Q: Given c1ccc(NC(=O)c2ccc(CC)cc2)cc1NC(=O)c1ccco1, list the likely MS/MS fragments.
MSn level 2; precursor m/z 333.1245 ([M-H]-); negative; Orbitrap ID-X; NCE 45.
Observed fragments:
strong (>30%): 265.097
medium (5-30%): 67.018 159.019
weak (<5%): 133.040 333.123
